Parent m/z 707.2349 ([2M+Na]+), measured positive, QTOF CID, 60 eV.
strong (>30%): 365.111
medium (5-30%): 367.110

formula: C16H20F2N2O2S
rdbe: 7
